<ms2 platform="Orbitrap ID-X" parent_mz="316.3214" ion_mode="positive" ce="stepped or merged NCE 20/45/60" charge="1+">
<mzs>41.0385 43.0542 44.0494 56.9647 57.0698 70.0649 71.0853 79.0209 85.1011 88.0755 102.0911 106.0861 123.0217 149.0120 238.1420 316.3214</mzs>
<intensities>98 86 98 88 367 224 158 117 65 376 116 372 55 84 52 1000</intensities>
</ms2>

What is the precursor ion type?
[M+NH4]+
Formula:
C19H38O2
Detected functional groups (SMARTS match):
carboxylic acid; long alkyl chain
Exam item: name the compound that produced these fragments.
Nonadecanoic acid
What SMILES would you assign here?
CCCCCCCCCCCCCCCCCCC(=O)O
Natural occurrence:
Allium sativum, Allium cepa
